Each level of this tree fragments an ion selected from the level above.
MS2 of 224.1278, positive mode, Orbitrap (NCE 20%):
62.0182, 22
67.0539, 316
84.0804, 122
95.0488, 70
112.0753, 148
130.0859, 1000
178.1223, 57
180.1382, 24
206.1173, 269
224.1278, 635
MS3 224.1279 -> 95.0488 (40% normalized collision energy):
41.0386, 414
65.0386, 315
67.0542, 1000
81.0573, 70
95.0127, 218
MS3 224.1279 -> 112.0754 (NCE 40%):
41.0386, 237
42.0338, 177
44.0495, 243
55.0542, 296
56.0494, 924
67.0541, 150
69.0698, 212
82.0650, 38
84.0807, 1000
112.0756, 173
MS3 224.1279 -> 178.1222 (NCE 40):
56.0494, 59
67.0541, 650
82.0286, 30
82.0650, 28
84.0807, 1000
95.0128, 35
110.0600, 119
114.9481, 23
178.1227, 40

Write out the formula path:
C12H18NO3+ -(C6H11NO2)-> C6H7O+
C12H18NO3+ -(C6H8O2)-> C6H10NO+
C12H18NO3+ -(CH2O2)-> C11H16NO+
{"adduct": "[M+H]+", "formula": "C12H17NO3", "smiles": "C1C=CCC1C(=O)N1CCCC(C(=O)O)C1"}
